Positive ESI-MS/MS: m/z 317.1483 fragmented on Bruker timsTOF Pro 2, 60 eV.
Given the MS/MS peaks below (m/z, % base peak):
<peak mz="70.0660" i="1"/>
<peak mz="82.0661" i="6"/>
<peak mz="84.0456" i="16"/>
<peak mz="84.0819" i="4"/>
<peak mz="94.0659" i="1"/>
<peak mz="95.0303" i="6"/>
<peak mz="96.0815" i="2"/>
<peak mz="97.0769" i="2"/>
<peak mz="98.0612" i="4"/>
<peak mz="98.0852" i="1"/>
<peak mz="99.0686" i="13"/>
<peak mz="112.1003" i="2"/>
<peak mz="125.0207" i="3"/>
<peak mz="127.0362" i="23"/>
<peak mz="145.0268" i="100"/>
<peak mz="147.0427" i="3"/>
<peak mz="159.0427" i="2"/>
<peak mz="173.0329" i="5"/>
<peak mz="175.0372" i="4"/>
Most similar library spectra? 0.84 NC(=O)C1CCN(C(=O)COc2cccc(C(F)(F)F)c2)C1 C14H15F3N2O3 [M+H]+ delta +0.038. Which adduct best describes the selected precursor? [M+H]+. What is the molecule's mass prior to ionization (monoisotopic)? 316.1399. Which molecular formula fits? C15H19F3N2O2. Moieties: amide; secondary amine; benzene ring; piperazine; trifluoromethyl. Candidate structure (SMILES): CC1CN(C(=O)COc2ccc(C(F)(F)F)cc2)CC(C)N1.
